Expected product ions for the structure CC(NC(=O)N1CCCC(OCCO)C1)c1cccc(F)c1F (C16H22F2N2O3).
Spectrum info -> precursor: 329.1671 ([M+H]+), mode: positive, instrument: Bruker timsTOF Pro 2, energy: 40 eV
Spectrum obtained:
m/z 84.081 intensiteit 100 / m/z 110.061 intensiteit 5 / m/z 127.087 intensiteit 2 / m/z 128.071 intensiteit 12 / m/z 141.051 intensiteit 13 / m/z 146.118 intensiteit 3
CCS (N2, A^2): 170.1
